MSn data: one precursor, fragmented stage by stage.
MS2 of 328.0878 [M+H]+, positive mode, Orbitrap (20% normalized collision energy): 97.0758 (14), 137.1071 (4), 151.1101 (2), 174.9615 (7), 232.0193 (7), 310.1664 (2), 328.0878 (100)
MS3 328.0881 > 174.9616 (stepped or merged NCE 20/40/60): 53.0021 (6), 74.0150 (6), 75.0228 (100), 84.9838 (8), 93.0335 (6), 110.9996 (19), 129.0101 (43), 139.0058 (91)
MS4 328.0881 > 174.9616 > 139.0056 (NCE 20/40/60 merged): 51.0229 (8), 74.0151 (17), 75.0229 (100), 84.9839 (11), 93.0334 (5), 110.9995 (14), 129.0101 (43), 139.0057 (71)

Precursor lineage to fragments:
C14H19ClN3O2S+ -(C8H15N3)-> C6H4ClO2S+
Question: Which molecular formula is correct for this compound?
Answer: C14H18ClN3O2S
Question: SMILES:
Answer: Cc1cc(C)n(CC(C)NS(=O)(=O)c2ccc(Cl)cc2)n1
